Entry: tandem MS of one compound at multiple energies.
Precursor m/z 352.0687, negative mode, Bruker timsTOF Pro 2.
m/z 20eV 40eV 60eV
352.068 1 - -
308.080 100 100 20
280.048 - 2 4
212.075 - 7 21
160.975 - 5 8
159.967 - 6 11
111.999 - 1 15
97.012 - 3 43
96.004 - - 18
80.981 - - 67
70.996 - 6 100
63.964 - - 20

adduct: [M-H]-
fragments: 308.080 C15H18NO2S2-, 212.075 C10H14NO2S-, 159.967 C5H4O2S2-, 111.999 C5H4OS-, 97.012 C5H5S-, 96.004 C5H4S-, 80.981 C4HS-, 63.964 O2S-
formula: C16H19NO4S2
smiles: Cc1cc(S(=O)(=O)N2CC3C4C=CC(CC4)C3C2)sc1C(=O)O
